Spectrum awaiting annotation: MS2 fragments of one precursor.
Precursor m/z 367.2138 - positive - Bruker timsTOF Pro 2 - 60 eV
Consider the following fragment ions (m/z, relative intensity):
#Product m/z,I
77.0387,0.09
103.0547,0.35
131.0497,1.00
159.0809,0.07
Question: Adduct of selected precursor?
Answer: [M+H]+
Question: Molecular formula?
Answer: C21H26N4O2
Question: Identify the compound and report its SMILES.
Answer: COc1ccnc(NC2CCN(C(=O)c3ccc(C4CCC4)cc3)CC2)n1
